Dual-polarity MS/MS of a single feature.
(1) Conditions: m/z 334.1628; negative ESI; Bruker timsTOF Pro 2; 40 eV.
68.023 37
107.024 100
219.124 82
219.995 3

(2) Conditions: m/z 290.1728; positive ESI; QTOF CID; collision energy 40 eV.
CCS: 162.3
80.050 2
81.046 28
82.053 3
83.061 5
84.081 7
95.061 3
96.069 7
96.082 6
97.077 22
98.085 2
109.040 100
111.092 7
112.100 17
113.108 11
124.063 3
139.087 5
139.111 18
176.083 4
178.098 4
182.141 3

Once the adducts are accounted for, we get 289.1646 from 334.1628 as [M+HCOO]-; 289.1655 from 290.1728 as [M+H]+.
Formula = C13H19N7O
Fragments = from the [M+HCOO]- precursor, 219.124 C11H15N4O-, 107.024 C5H3N2O-
Name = 1-[(3R,4S)-3-(dimethylamino)-4-(1H-1,2,3-triazol-1-yl)pyrrolidin-1-yl]-2-(1H-imidazol-2-yl)ethan-1-one
Smiles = CN(C)C1CN(C(=O)Cc2ncc[nH]2)CC1n1ccnn1
